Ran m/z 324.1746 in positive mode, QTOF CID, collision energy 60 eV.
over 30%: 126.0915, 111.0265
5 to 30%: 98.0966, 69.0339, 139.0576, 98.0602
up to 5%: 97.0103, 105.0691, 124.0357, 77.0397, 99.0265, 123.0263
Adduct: [M+H]+
Fragments: 139.0576 C8H11S+; 126.0915 C7H12NO+; 111.0265 C6H7S+; 98.0966 C6H12N+; 69.0339 C4H5O+
Formula: C16H25N3O2S
Rdbe: 6
Groups: lactam, urea, thiophene
Smiles: Cc1ccc(CC(C)NC(=O)NC(C)CN2CCCC2=O)s1
